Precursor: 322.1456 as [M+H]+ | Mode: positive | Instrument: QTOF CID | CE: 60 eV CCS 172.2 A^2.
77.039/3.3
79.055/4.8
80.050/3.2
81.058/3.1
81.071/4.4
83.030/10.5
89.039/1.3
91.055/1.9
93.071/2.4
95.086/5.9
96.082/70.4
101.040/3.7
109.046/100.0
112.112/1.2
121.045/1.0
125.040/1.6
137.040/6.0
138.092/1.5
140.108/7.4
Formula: C17H20FNO4
Precursor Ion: C17H21FNO4+
Fragments: 109.046 C7H6F+; 96.082 C6H10N+; 83.030 C5H4F+
Diagnostic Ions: 109.046 = fluorobenzyl, 77.039 = phenyl
Rdbe: 8
Smiles: O=C(O)CCC1CCCN(C(=O)C2Cc3cc(F)ccc3O2)C1
